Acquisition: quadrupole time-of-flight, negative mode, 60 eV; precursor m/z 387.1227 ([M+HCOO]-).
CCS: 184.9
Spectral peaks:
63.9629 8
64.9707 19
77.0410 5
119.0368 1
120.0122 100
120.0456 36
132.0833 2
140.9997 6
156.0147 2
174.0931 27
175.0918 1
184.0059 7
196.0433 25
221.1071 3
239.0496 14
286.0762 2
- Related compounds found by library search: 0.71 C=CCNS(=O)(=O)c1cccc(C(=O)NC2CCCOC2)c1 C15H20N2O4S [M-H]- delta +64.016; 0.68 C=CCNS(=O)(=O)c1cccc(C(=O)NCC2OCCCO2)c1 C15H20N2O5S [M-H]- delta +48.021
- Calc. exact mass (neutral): 342.1249
- Elemental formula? C15H22N2O5S
- Inferred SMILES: C=CCNS(=O)(=O)c1cccc(C(=O)NCC(C)(CO)CO)c1
